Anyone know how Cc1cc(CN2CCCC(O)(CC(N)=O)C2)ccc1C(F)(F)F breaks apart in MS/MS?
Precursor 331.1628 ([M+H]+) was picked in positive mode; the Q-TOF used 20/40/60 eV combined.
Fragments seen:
intense [above 30% of base peak]: 173.0582, 268.1319, 313.1535, 331.1638 | moderate [5-30%]: 123.0624, 133.0460, 153.0520 | faint [below 5%]: 96.0818, 109.0461, 127.0362, 202.0850, 270.1474, 272.1266, 296.1265
Ion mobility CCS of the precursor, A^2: 174.7
